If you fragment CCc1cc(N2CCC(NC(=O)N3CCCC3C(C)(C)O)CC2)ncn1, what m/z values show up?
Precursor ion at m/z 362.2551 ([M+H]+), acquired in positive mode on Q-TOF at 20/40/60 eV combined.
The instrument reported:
intense [30-100%]:
233.1410 [C12H17N4O+], 362.2559 [C19H32N5O2+]
moderate [5-30%]:
136.0876 [C7H10N3+], 190.1347 [C11H16N3+], 344.2457 [C19H30N5O+]
faint [0-5%]:
112.1125 [C7H14N+]
